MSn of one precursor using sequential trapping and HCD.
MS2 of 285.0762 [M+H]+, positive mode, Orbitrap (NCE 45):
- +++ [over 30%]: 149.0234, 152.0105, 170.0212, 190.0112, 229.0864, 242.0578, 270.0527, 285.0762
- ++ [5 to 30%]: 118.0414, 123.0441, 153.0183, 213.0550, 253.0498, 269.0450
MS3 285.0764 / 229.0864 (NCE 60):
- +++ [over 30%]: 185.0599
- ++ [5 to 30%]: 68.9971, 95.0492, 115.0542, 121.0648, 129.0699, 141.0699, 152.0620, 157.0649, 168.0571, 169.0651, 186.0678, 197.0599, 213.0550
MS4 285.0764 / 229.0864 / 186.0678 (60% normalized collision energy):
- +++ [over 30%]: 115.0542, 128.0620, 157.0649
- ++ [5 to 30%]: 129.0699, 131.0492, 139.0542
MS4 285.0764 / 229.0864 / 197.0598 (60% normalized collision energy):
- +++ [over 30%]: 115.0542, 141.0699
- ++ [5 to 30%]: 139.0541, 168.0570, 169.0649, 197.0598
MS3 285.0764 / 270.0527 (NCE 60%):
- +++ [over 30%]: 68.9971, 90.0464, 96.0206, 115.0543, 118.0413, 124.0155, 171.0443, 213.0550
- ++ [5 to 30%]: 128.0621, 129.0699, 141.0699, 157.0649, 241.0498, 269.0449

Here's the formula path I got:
C16H13O5+, minus C2O2 gives C14H13O3+, minus C2H3O gives C12H10O2+
C16H13O5+, minus C2O2 gives C14H13O3+, minus CH4O gives C13H9O2+
C16H13O5+, minus CH3 gives C15H10O5+
MolecularFormula: C16H12O5. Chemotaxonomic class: Isoflavonoids / O-methylated isoflavonoids. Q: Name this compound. biochanin A. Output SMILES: COc1ccc(-c2coc3cc(O)cc(O)c3c2=O)cc1.
